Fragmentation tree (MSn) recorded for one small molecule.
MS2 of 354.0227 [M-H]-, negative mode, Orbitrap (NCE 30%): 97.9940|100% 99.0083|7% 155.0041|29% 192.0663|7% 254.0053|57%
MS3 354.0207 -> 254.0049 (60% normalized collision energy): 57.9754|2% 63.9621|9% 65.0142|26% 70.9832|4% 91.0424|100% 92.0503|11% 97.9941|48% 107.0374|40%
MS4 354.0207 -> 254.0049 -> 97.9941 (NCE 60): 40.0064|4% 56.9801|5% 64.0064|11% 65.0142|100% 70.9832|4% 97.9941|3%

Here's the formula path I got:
C13H12N3O5S2- -(C4H4O3)-> C9H8N3O2S2- -(C6H6NO2S)-> C3H2N2S-
1. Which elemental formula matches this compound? C13H13N3O5S2
2. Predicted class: Benzenoids > Benzene and substituted derivatives > Benzenesulfonamides
3. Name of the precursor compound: succinylsulfathiazole
4. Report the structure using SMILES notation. O=C(O)CCC(=O)Nc1ccc(S(=O)(=O)Nc2nccs2)cc1
